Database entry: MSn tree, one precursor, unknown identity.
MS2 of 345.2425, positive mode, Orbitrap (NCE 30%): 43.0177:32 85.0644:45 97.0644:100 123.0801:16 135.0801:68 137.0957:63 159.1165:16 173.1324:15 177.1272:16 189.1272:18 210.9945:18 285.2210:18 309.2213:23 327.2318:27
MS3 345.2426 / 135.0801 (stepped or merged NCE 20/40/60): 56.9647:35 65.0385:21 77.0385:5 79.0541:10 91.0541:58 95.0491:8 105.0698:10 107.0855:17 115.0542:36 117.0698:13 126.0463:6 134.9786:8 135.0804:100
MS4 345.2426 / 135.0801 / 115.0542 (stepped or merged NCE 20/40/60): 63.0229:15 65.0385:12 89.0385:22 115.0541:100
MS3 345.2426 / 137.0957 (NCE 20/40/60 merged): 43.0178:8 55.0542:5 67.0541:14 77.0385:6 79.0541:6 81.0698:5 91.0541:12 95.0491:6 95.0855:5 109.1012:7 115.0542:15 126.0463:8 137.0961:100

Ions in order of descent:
C22H33O3+, minus C13H22O2 gives C9H11O+, minus H4O gives C9H7+
C22H33O3+, minus C13H20O2 gives C9H13O+
1. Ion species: [M+H]+
2. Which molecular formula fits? C22H32O3
3. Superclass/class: Steroids and steroid derivatives / Pregnane steroids
4. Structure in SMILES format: CC(=O)C1CCC2C3CC(C)C4=CC(=O)CCC4(C)C3C(O)CC12C
5. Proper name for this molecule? medrysone
